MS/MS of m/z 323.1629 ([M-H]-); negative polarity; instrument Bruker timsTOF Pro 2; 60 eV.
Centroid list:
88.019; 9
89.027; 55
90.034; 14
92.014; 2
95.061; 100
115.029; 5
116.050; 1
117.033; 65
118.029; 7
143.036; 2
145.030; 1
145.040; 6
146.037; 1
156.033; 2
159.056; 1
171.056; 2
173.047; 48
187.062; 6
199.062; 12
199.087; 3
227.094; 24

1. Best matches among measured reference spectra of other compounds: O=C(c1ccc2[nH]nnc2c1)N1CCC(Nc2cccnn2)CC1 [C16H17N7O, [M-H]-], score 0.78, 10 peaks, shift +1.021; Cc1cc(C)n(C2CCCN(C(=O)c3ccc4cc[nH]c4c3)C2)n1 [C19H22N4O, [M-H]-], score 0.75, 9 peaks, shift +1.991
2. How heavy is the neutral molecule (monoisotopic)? 324.1699
3. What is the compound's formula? C17H20N6O
4. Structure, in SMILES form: n1c(C)cc(C)n1C1CCCN(C(=O)c2ccc3[nH]nnc3c2)C1
